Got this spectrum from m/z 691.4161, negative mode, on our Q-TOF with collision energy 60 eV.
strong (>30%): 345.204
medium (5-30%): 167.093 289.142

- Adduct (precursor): [2M-H]-
- Elemental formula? C17H26N6O2
- Precursor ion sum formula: C34H51N12O4-
- Determine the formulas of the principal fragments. 345.204 C17H25N6O2-; 289.142 C13H17N6O2-; 167.093 C7H11N4O-
- Structural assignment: CCc1c(C(=O)N2CCC(c3nc(=O)[nH][nH]3)CC2)cnn1C(C)(C)C
